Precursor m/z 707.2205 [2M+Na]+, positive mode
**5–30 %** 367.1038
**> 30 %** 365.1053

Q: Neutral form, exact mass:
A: 342.1150
Q: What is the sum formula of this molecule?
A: C17H18N4O2S
Q: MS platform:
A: Bruker timsTOF Pro 2
Q: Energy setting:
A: 20 eV
Q: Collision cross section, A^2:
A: 257.8
